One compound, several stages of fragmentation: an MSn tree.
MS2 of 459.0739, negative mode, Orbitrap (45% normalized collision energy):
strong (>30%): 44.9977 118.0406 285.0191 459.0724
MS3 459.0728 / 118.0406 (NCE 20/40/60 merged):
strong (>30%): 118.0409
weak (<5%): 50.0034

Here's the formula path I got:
C21H14F3N4O3S-, minus C15H10F3NO3S gives C6H4N3-
{"adduct": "[M-H]-", "formula": "C21H15F3N4O3S", "smiles": "C(=O)(NCc1ccc(S(=O)(=O)c2cccc(C(F)(F)F)c2)cc1)c1cnc2[nH]ncc2c1"}
